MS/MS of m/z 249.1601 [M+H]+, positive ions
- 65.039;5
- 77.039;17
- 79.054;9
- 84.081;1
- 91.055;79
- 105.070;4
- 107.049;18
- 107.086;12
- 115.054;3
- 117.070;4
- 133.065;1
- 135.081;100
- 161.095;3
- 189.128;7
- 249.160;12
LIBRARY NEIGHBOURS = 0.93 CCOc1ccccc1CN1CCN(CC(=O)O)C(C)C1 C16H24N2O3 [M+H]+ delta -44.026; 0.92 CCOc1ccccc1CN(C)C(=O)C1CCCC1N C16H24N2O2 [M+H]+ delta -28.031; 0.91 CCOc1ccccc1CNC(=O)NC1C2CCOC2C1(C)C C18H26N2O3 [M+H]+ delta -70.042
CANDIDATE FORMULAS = C7H20N8S (-1.4 ppm), C14H20N2O2 (+1.4 ppm), C13H25ClO2 (-6.0 ppm); 7 CHNOPSFCl formulas within 10 ppm
FORMULA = C14H20N2O2
DIAGNOSTIC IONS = 91.055 = benzyl/tropylium; 77.039 = phenyl
RDBE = 6
SMILES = C=C(C)CNC(=O)NCc1ccccc1OCC
NAME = 1-[(2-ethoxyphenyl)methyl]-3-(2-methylprop-2-en-1-yl)urea
INSTRUMENT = Bruker timsTOF Pro 2
COLLISION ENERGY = stepped 20/40/60 eV
CCS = 155.6
